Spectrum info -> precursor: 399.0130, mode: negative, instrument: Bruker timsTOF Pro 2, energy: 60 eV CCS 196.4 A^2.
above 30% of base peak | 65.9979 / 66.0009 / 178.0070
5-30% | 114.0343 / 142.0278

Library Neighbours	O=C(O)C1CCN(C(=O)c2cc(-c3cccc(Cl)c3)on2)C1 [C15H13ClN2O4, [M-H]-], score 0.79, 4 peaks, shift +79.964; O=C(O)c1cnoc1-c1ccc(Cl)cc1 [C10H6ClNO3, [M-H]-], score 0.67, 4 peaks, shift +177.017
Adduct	[M-H]-
Neutral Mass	400.0197
Formula	C18H10ClFN4O2S
Fragments	178.0070 C9H5ClNO-; 65.9979 C3NO-
Smiles	O=C(Nc1nc(-c2ccc(F)cc2)ns1)c1cc(-c2ccccc2Cl)on1
